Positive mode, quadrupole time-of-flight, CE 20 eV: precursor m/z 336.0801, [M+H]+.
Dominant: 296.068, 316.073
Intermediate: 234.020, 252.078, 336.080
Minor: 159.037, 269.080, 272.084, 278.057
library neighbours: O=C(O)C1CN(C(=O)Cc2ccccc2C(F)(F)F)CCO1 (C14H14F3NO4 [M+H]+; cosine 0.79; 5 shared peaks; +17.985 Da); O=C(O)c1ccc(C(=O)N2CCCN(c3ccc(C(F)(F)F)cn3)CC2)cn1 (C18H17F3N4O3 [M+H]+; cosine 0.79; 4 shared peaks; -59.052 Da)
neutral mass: 335.0718
candidate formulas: C18H13N3O2S (-0.1 ppm), C8H17ClF2N5O3P (+0.8 ppm), C15H11F2N3O4 (+3.2 ppm), C8H19FN3O6PS (+3.6 ppm), C9H20F2N3O2PS2 (+7.6 ppm); 89 CHNOPSFCl formulas within 10 ppm
formula: C15H11F2N3O4
fragments: 316.073 C15H11FN3O4+; 296.068 C15H10N3O4+; 159.037 C6H5F2N2O+
smiles: Cn1ncc(C(=O)Nc2ccc3oc(C(=O)O)cc3c2)c1C(F)F
name: 5-[5-(difluoromethyl)-1-methyl-1H-pyrazole-4-amido]-1-benzofuran-2-carboxylic acid
